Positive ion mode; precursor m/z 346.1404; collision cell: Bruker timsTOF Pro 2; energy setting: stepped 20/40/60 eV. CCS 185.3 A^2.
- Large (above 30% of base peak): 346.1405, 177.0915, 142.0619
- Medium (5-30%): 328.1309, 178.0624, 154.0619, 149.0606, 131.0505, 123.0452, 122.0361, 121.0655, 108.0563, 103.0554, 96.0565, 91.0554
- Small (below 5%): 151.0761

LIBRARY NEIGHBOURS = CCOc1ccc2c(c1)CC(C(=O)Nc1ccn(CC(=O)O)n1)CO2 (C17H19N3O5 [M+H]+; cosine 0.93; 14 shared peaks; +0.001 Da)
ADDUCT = [M+H]+
FORMULA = C17H19N3O5
FRAGMENTS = 328.1309 C17H18N3O4+; 178.0624 C8H8N3O2+; 177.0915 C11H13O2+; 149.0606 C9H9O2+; 142.0619 C5H8N3O2+; 122.0361 C5H4N3O+; 121.0655 C8H9O+; 96.0565 C4H6N3+
GROUPS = carboxylic acid; amide; benzene ring; pyrazole
SMILES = CCOc1cccc2c1OCC(C(=O)Nc1ccn(CC(=O)O)n1)C2
